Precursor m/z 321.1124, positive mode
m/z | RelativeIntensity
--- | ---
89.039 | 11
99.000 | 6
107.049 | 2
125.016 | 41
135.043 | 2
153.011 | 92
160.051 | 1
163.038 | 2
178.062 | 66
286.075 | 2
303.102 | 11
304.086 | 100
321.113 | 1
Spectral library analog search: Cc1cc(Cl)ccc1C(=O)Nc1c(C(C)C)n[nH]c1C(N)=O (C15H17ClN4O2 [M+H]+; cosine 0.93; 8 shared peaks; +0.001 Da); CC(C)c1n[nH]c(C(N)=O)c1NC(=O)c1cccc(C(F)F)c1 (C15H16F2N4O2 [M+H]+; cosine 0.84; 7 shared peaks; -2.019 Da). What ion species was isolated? [M+H]+. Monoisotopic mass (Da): 320.1040. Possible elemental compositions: C15H17ClN4O2 (+3.5 ppm), C13H21FN2O2S2 (+7.1 ppm), C10H15ClF2N8 (-7.8 ppm); 69 CHNOPSFCl formulas within 10 ppm. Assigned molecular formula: C15H17ClN4O2. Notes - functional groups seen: amide; benzene ring; pyrazole; aryl chloride. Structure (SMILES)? Cc1ccc(C(=O)Nc2c(C(C)C)n[nH]c2C(N)=O)c(Cl)c1. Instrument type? Bruker timsTOF Pro 2. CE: stepped 20/40/60 eV. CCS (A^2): 171.7.
